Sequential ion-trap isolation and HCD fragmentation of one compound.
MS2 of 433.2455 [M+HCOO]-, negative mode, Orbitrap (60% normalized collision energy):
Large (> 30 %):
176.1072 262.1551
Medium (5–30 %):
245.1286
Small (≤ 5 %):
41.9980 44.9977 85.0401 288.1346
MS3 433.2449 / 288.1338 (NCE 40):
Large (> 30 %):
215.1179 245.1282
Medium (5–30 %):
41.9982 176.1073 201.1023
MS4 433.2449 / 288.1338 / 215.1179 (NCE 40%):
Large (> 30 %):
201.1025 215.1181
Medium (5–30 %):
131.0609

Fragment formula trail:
C22H33N4O5-, minus C7H15NO2 gives C15H18N3O3-, minus C2H3NO2 gives C13H15N2O-
Q: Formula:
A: C21H32N4O3
Q: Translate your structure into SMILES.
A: CC(C)(C)C(=O)Nc1ccc(C(=O)NCCNC(=O)NC2CCCCC2)cc1
